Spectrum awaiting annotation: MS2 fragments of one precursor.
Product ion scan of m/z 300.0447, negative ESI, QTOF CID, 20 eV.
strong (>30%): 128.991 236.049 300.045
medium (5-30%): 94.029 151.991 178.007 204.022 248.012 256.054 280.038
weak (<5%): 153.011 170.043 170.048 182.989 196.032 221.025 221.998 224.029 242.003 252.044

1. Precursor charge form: [M-H]-
2. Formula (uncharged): C13H13ClFNO4
3. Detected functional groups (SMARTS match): carboxylic acid, amide, methoxy, benzene ring, aryl fluoride, aryl chloride
4. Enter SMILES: COC1CC(NC(=O)c2cc(Cl)ccc2F)(C(=O)O)C1
